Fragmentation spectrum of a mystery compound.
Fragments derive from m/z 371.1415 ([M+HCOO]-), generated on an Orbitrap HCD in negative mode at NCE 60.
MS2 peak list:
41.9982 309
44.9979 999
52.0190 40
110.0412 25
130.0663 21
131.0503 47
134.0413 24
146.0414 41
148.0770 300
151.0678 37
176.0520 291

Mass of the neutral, [M+HCOO]- basis: 371.1415 - 44.9982 = 326.1433 Da
Elemental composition C19H19FN2O2 (+0.7 ppm, RDBE 11), picked from 23 formulas within 5 ppm.
Consistent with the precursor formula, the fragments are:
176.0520 C10H7FNO-, loss of C10H13NO3
151.0678 C8H8FN2-, loss of C12H12O4
148.0770 C9H10NO-, loss of C11H10FNO3
146.0414 C9H5FN-, loss of C11H15NO4
131.0503 C9H7O-, loss of C11H13FN2O3
52.0190 C3H2N-, loss of C17H18FNO4
41.9982 CNO-, loss of C19H20FNO3; cyanate
Here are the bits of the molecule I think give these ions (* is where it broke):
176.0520 *C1CC(=O)N(c2ccc(F)cc2)C1
148.0770 *NC(=O)CCc1ccccc1
131.0503 *C(=O)CCc1ccccc1
Structure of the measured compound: N-[1-(4-fluorophenyl)-5-oxopyrrolidin-3-yl]-3-phenylpropanamide, C19H19FN2O2, c1ccc(CCC(=O)NC2CC(=O)N(c3ccc(F)cc3)C2)cc1.
